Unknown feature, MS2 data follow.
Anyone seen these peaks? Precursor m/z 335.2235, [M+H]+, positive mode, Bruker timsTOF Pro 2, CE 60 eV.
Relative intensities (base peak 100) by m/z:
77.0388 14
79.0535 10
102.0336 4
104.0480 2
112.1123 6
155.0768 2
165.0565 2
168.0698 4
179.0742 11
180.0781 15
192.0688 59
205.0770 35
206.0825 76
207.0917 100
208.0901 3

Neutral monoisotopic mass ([M+H]+): 335.2235 - 1.0073 = 334.2162 Da
For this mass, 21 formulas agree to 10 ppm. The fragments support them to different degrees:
C21H26N4 +1.4 ppm, 94%
C13H27F5N4 +1.9 ppm, 62%
C11H24F2N10 +2.6 ppm, 48%
C13H30N6O2S +3.4 ppm, 68%
C15H31ClN4O2 +8.0 ppm, 25%
Taking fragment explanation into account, C21H26N4 ranks highest (+1.4 ppm; RDBE 11).
Annotated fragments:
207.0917 C14H11N2+, loss of C7H16N2
206.0825 C14H10N2+, loss of C7H17N2
205.0770 C14H9N2+, loss of C7H18N2
192.0688 C13H8N2+, loss of C8H19N2
112.1123 C7H14N+, loss of C14H13N3
102.0336 C7H4N+, loss of C14H23N3
79.0535 C6H7+, loss of C15H20N4
77.0388 C6H5+, loss of C15H22N4; phenyl
Substructures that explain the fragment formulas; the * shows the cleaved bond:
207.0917 *Cc1ccc(-n2cnc3ccccc32)cc1
206.0825 *Cc1ccc(-n2cnc3ccccc32)cc1
205.0770 *Cc1ccc(-n2cnc3ccccc32)cc1
192.0688 *c1ccc(-n2cnc3ccccc32)cc1
Best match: CCN1CCC(NCc2ccc(-n3cnc4ccccc43)cc2)CC1 [C21H26N4]
